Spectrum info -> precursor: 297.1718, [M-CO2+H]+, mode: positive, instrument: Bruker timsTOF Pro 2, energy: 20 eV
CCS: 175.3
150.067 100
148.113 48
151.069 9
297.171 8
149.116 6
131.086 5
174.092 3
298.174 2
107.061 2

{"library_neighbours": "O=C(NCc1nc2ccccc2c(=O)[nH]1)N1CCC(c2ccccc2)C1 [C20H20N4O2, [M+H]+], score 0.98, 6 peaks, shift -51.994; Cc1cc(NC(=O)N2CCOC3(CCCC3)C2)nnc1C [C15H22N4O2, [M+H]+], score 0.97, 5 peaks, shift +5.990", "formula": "C18H20N4O3", "fragments": "150.067 C7H8N3O+", "groups": "amide, benzene ring, indole, morpholine", "smiles": "Cc1nnc(C2CN(C(=O)Cc3c[nH]c4c(C)cccc34)CCO2)o1", "name": "1-[2-(5-methyl-1,3,4-oxadiazol-2-yl)morpholin-4-yl]-2-(7-methyl-1H-indol-3-yl)ethan-1-one"}
